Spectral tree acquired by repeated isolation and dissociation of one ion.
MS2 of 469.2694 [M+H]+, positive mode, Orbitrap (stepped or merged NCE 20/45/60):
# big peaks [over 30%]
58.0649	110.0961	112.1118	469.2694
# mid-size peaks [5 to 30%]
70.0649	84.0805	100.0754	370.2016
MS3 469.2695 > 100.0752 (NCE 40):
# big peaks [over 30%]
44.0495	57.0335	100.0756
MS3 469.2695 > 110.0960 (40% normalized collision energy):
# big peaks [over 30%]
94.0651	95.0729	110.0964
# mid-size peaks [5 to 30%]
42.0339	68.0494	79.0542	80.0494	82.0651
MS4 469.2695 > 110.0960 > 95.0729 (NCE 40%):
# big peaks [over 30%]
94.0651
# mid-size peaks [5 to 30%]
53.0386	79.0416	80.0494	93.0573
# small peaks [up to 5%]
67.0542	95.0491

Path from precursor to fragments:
C27H37N2O5+ -(C22H27NO4)-> C5H10NO+
C27H37N2O5+ -(C20H25NO5)-> C7H12N+ -(CH3)-> C6H9N+
1. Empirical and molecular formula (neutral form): C27H36N2O5
2. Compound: I-CBP112
3. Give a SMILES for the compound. CCC(=O)N1CCOc2c(cc(-c3ccc(OC)c(OC)c3)cc2OCC2CCCN(C)C2)C1
